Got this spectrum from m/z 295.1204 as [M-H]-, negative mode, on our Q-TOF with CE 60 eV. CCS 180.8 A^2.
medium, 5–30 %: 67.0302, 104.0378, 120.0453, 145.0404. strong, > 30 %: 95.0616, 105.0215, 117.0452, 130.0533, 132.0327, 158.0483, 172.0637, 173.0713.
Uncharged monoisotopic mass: 296.1273. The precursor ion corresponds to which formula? C16H15N4O2-. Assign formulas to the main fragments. 158.0483 C9H6N2O-; 132.0327 C7H4N2O-; 95.0616 C5H7N2-. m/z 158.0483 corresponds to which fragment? C9H6N2O-. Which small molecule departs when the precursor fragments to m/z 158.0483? C7H9N2O. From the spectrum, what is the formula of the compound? C16H16N4O2. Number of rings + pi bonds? 11. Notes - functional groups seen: amide, benzene ring, pyrazole. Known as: N-(2-cyclopropyl-1,3-benzoxazol-6-yl)-1-ethyl-1H-pyrazole-4-carboxamide. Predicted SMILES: CCn1cc(C(=O)Nc2ccc3nc(C4CC4)oc3c2)cn1.
